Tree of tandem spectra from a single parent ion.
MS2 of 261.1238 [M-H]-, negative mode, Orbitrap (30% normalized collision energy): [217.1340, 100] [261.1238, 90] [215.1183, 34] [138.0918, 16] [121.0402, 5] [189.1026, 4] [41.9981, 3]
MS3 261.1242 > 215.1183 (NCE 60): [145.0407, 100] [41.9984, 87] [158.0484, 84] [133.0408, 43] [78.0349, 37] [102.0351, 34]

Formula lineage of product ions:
C14H17N2O3- -(CH2O2)-> C13H15N2O-
Elemental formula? C14H18N2O3. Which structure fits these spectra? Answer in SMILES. O=C(O)CCC1CCCN(C(=O)c2cccnc2)C1. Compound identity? 3-[1-(pyridine-3-carbonyl)piperidin-3-yl]propanoic acid.
